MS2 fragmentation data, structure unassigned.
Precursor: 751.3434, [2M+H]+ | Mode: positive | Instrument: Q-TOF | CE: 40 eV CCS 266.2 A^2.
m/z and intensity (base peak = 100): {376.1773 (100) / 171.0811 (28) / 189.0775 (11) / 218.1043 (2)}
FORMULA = C21H21N5O2
GROUPS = amide, methoxy, benzene ring, pyrazole
SMILES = COc1ccc2cc(CNC(=O)c3cn(C)nc3-c3cnn(C)c3)ccc2c1
